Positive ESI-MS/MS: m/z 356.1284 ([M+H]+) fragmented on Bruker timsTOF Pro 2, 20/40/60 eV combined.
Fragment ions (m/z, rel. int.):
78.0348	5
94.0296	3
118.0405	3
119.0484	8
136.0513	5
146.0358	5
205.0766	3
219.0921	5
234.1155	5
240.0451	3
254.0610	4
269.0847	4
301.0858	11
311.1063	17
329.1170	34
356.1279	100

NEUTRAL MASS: 355.1200
PRECURSOR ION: C18H19ClN5O+
FRAGMENTS: 269.0847 C16H14ClN2+, 234.1155 C16H14N2+, 78.0348 C5H4N+
FORMULA: C18H18ClN5O
RDBE: 12
GROUPS: amide; benzene ring; pyridine; aryl chloride
SMILES: CCc1ccc(Cl)c(CC)c1NC(=O)c1ccnc(-n2cncn2)c1
